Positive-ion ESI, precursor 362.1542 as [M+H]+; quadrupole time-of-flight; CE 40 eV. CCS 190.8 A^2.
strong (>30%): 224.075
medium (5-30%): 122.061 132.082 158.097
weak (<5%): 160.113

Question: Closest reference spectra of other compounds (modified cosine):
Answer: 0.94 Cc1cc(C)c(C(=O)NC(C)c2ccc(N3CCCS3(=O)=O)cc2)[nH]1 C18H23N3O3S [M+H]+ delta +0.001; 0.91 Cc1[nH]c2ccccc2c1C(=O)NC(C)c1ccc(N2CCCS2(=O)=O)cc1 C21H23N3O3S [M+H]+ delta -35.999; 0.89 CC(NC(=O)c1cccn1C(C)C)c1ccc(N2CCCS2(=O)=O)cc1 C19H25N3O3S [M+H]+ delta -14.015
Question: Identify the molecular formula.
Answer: C18H23N3O3S
Question: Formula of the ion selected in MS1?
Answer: C18H24N3O3S+
Question: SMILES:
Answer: Cc1c(C(=O)NC(C)c2ccc(N3CCCS3(=O)=O)cc2)ccn1C
